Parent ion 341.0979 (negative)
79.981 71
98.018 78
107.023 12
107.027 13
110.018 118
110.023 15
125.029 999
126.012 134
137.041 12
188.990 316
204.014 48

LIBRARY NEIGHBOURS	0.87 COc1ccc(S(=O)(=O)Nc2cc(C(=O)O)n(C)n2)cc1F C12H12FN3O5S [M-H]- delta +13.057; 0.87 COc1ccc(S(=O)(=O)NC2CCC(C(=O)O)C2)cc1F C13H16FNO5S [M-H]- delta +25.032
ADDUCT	[M-H]-
FORMULA	C15H19FN2O4S
SMILES	CCC(NS(=O)(=O)c1ccc(F)c(OC)c1)c1c(C)noc1C
INSTRUMENT	Bruker timsTOF Pro 2
COLLISION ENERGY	60 eV
CCS	172.0
